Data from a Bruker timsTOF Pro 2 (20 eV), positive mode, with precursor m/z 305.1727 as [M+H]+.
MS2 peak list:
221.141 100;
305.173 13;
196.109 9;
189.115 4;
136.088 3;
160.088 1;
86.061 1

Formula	C14H20N6O2
Smiles	N1(Cc2noc(C)n2)CC(OC)CC1c1nc(C2CC2)n[nH]1
